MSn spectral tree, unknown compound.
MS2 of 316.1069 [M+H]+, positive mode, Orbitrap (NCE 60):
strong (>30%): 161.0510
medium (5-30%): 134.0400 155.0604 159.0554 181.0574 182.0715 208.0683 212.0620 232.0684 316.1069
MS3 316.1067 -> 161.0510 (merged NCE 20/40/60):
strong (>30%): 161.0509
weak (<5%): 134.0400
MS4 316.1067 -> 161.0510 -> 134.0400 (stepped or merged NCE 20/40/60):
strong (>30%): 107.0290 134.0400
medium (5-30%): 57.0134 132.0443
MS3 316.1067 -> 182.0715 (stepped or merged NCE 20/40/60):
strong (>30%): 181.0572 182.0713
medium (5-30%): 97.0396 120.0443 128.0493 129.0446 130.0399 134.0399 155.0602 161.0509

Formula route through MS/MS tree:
C14H14F4N3O+ -(C5H8F3NO)-> C9H6FN2+ -(CHN)-> C8H5FN+
C14H14F4N3O+ -(C3H6F4O)-> C11H8N3+
What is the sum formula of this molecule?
C14H13F4N3O
Proposed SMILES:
FC(F)c1nc(N2CCOC(C(F)F)C2)c2ccccc2n1
